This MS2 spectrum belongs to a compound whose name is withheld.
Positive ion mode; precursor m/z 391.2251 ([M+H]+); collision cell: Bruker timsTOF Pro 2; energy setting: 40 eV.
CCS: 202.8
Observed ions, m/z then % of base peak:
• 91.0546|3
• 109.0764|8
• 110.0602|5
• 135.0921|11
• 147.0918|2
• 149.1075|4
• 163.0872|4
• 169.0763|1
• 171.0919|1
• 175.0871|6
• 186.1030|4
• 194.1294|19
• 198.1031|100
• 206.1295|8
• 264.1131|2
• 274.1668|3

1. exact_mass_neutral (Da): 390.2168
2. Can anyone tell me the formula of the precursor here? C22H27N6O+
3. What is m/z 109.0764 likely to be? C6H9N2+
4. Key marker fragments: 91.0546 = benzyl/tropylium
5. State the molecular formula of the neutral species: C22H26N6O
6. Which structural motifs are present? lactam, aniline nitrogen, benzene ring, pyrazole, pyrimidine
7. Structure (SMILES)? c1(Cc2nccc(NCC3CC(=O)N(C)C3c3cnn(C)c3C)n2)ccccc1
